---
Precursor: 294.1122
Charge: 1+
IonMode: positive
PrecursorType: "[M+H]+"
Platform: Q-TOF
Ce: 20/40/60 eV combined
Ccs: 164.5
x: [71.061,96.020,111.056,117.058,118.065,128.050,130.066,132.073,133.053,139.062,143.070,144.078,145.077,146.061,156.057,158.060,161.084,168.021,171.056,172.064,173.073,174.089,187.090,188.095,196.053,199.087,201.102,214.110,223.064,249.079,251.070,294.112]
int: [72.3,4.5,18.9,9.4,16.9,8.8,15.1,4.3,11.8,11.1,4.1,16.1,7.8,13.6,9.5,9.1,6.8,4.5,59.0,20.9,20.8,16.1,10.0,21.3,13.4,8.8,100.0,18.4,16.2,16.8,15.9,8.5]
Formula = C13H16ClN5O
Smiles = CCN(C(=O)c1cn(CCN)nn1)c1cccc(Cl)c1
